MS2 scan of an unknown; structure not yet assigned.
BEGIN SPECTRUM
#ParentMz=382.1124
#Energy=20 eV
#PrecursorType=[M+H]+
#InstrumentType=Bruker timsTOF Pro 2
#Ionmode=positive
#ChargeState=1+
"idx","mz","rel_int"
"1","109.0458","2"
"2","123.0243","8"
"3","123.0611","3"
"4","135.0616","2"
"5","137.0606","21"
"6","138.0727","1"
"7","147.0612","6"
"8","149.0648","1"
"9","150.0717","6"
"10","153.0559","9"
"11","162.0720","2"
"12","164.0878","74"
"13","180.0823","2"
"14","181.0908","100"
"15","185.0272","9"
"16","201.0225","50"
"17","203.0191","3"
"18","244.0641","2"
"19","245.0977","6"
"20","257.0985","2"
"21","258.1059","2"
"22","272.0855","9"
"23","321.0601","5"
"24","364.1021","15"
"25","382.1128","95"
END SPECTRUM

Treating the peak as [M+H]+ leaves a neutral of 382.1124 - 1.0073 = 381.1051 Da.
Accurate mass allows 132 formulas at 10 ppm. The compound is C18H20FNO5S (+1.3 ppm, 9 rings plus double bonds).
Top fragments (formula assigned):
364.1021 C18H19FNO4S+, loss of water (H2O)
321.0601 C16H14FO4S+, loss of C2H7NO
185.0272 C8H9O3S+, loss of C10H12FNO2
164.0878 C10H11FN+, loss of C8H10O5S
150.0717 C9H9FN+, loss of C9H12O5S
147.0612 C10H8F+, loss of C8H13NO5S
123.0611 C8H8F+, loss of C10H13NO5S
123.0243 C7H4FO+, loss of C11H17NO4S
Annotated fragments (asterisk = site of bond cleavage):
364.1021 *CCN(CC(*)c1ccc(F)cc1)S(=O)(=O)c1ccc(OC)c(OC)c1
123.0611 *CC(*)c1ccc(F)cc1
123.0243 *OC(*)c1ccc(F)cc1
The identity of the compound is COc1ccc(S(=O)(=O)N2CCOC(c3ccc(F)cc3)C2)cc1OC, formula C18H20FNO5S.
